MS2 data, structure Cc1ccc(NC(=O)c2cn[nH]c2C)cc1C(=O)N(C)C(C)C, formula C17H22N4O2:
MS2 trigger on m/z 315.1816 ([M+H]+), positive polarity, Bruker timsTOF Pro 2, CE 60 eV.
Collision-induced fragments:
77.039 4 C6H5+
79.055 3
82.029 4 C4H4NO+
91.055 4 C7H7+
93.058 8
106.065 7 C7H8N+
108.081 8 C7H10N+
109.040 100 C5H5N2O+
